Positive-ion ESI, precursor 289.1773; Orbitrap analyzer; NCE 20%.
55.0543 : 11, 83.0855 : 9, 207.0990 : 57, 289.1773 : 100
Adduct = [M+H]+
Neutral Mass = 288.1699
Formula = C14H20N6O
Fragments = 207.0990 C8H11N6O+; 83.0855 C6H11+; 55.0543 C4H7+
Rdbe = 8
Smiles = CN(C(=O)c1n[nH]nc1-c1ccnn1C)C1CC(C)(C)C1
